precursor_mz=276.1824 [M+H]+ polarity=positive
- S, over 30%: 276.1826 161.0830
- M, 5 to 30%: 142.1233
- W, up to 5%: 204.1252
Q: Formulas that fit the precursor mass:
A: C14H21N5O (+1.9 ppm), C12H26N3O2P (-4.1 ppm), C13H26ClN3O (-4.8 ppm), C13H25NO5 (+6.7 ppm); 7 CHNOPSFCl formulas within 10 ppm
Q: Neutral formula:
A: C14H21N5O
Q: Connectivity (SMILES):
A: C1COC(C)(C)CN1CCN(C)c1nccnc1C#N
Q: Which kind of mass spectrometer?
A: Bruker timsTOF Pro 2
Q: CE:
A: 20 eV
Q: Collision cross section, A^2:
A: 161.4
